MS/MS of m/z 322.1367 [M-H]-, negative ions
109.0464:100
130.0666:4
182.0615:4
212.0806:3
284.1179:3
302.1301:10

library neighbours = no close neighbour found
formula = C19H18FN3O
precursor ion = C19H17FN3O-
smiles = C(C(=O)Nc1cc(C)nn1-c1ccc(C)cc1)c1ccccc1F
instrument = Bruker timsTOF Pro 2
collision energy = 40 eV
ccs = 181.6
